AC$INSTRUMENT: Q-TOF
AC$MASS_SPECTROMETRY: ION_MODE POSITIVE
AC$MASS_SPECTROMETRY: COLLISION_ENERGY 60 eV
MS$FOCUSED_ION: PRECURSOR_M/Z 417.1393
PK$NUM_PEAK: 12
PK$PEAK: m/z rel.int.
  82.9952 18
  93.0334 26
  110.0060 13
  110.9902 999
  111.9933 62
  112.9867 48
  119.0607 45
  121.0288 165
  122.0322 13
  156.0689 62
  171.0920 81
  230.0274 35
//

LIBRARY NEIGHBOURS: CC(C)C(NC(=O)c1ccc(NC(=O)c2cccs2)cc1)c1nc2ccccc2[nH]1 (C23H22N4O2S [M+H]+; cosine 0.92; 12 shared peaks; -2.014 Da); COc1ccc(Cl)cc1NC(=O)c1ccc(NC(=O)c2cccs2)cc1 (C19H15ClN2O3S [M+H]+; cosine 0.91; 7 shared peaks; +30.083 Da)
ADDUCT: [M+H]+
NEUTRAL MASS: 416.1307
FORMULA: C23H20N4O2S
FRAGMENTS: 230.0274 C12H8NO2S+; 171.0920 C11H11N2+; 156.0689 C10H8N2+; 119.0607 C7H7N2+; 110.9902 C5H3OS+
RDBE: 16
SMILES: O=C(Nc1ccc(C(=O)N2CCCC2c2nc3ccccc3[nH]2)cc1)c1cccs1
